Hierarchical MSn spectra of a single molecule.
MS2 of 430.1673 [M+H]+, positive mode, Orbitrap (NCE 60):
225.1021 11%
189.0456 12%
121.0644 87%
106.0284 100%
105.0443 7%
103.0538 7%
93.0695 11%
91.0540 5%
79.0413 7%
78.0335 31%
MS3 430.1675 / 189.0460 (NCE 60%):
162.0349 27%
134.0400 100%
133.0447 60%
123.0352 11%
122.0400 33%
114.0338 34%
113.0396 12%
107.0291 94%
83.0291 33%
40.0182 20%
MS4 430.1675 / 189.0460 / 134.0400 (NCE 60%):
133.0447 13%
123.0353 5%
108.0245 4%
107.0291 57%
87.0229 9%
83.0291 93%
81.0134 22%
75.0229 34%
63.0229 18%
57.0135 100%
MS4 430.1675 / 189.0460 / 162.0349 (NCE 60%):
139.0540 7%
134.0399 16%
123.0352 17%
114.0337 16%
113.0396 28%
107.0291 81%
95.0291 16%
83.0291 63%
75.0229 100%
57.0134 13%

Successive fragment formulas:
C24H21FN5O2+, minus C14H15N3O gives C10H6FN2O+, minus C2HNO gives C8H5FN+
C24H21FN5O2+, minus C14H15N3O gives C10H6FN2O+, minus CHN gives C9H5FNO+
- what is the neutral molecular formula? C24H20FN5O2
- Structure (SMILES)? CC(NC(=O)c1cn[nH]c1-c1ccccc1F)c1ccc(NC(=O)c2ccncc2)cc1
